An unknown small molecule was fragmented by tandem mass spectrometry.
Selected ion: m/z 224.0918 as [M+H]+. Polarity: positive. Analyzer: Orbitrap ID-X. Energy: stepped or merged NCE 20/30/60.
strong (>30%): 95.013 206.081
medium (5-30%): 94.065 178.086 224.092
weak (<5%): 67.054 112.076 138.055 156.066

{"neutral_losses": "H2O (water) to 206.081, CH2O2 (formic acid (or H2O + CO)) to 178.086", "formula": "C11H13NO4", "smiles": "O=C(O)C1CCCN(C(=O)c2ccco2)C1"}
